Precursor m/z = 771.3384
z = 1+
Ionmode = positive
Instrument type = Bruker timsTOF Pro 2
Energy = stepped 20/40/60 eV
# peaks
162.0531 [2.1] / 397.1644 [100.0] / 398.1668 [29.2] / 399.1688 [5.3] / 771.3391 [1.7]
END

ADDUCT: [2M+Na]+
FORMULA: C22H22N4O2
FRAGMENTS: 397.1644 C22H22N4NaO2+
RDBE: 14
GROUPS: amide, benzene ring
SMILES: O=C(c1cn(C2CCOC2)nn1)N1CCc2ccc(-c3ccccc3)cc2C1
